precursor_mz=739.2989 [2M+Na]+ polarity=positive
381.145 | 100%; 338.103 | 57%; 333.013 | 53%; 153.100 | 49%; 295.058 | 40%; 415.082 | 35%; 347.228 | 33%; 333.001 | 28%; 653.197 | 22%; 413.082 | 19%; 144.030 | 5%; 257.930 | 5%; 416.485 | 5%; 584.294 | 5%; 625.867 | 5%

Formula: C17H19FN6O2. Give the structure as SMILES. Fc1cccnc1-n1ccc(NC(=O)C2CC(=O)N(C3CN(C)C3)C2)n1. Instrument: Bruker timsTOF Pro 2. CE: 60 eV. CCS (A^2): 247.7.
